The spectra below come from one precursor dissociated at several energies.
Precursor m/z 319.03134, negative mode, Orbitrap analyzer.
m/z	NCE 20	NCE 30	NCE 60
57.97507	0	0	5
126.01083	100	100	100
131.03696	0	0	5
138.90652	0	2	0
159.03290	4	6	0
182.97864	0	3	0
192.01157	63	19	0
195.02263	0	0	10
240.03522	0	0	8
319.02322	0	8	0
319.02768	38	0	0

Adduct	[M-H]-
Fragments	192.01157 C9H6NO2S-
Formula	C15H13ClN2O2S
Smiles	S=C(NCc1ccc2c(c1)OCO2)Nc1ccc(Cl)cc1
